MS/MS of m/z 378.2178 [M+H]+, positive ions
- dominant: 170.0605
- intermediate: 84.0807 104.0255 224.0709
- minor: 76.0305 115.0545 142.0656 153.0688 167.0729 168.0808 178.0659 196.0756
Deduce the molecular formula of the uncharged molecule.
C23H27N3O2
SMILES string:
O=C(Nc1ccccc1)c1cccc(C(=O)N2CCC(CN3CCCC3)C2)c1
Instrument:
Bruker timsTOF Pro 2
Which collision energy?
60 eV
Collision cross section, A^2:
193.7
